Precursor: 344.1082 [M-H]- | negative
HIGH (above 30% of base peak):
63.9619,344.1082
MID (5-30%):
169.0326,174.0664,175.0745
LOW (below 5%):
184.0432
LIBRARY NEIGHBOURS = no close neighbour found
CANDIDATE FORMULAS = C25H15NO (+0.3 ppm), C12H22F3N3OS2 (-0.5 ppm), C11H18F3N3O6 (+2.0 ppm), C17H19N3O3S (+2.2 ppm), C16H21ClFNO4 (+3.4 ppm); 34 CHNOPSFCl formulas within 5 ppm
FORMULA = C17H19N3O3S
FRAGMENTS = 175.0745 C9H9N3O-; 169.0326 C8H9O2S-; 63.9619 O2S-
SMILES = Cc1cccc(CS(=O)(=O)NCc2ccc(-c3ccnn3C)o2)c1
INSTRUMENT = Orbitrap ID-X
COLLISION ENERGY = merged NCE 20/30/60
